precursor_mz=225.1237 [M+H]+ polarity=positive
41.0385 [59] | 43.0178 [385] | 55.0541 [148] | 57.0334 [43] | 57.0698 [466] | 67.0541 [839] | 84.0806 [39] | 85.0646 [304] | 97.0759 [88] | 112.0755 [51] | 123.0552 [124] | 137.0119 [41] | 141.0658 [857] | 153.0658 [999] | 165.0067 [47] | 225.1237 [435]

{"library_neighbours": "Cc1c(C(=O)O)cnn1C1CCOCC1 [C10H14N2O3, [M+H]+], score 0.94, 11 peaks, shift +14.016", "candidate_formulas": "C11H16N2O3 (+1.5 ppm), C9H18F2N2S (+2.4 ppm), C8H17FN2O4 (-3.6 ppm)", "formula": "C11H16N2O3", "diagnostic_ions": "57.0698 = butyl cation", "smiles": "c1(C)nn(C2CCOCC2)c(C)c1C(=O)O", "instrument": "Orbitrap ID-X", "collision_energy": "30% (normalized)"}
